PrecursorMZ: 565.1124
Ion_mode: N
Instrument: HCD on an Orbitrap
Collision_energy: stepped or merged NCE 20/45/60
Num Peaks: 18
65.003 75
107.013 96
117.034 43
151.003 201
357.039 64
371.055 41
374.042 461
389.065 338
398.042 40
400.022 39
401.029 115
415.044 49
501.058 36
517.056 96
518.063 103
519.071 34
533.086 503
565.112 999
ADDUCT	[M-H]-
FORMULA	C32H22O10
SMILES	COc1ccc(-c2cc(=O)c3c(O)cc(O)c(-c4cc(-c5cc(=O)c6c(O)cc(O)cc6o5)ccc4OC)c3o2)cc1
NAME	Isoginkgetin
